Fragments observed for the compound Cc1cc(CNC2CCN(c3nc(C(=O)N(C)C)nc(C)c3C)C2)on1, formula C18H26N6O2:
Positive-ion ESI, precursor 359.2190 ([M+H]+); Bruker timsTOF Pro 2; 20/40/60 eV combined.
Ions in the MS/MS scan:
359.221:1.00 264.183:0.06 247.157:0.07 219.125:0.04 217.111:0.02 207.125:0.03 191.130:0.03 175.099:0.04 174.103:0.06 163.098:0.07 162.092:0.05 146.073:0.02 134.073:0.03 96.045:0.09
Collision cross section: 181.0
